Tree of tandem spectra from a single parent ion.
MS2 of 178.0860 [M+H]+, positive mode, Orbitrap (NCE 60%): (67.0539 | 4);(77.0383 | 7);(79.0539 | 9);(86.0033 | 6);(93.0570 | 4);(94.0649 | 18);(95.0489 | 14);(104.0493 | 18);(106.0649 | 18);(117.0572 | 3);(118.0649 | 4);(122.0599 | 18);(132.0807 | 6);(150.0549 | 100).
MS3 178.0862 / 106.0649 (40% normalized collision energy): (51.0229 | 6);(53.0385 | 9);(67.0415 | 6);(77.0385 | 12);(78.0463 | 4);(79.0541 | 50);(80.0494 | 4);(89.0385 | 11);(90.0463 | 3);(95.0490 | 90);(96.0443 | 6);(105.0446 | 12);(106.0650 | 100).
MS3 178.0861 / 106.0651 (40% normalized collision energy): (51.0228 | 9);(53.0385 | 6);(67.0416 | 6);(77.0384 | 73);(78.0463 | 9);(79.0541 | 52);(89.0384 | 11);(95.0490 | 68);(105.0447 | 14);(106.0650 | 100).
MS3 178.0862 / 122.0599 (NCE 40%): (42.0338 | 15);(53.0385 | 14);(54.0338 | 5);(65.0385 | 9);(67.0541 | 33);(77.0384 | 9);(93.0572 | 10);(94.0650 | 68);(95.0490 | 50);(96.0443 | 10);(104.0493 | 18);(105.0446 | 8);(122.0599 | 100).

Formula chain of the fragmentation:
C10H12NO2+, minus C3H4O2 gives C7H8N+
C10H12NO2+, minus C3H4O2 gives C7H8N+
C10H12NO2+, minus C3H4O gives C7H8NO+
FORMULA	C10H11NO2
SMILES	O=C(O)c1ccc2c(c1)CCCN2
